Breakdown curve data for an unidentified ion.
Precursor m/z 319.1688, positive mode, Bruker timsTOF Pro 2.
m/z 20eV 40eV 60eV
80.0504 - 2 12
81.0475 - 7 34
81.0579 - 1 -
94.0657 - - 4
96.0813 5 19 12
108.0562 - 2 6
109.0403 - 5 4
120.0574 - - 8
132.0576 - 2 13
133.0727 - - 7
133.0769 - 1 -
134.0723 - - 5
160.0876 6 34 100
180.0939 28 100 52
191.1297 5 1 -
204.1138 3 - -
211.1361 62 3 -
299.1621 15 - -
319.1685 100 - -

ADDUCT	[M+H]+
FORMULA	C15H19FN6O
SMILES	CN(CC1CC(F)CN1c1cccnn1)C(=O)Cc1ccn[nH]1
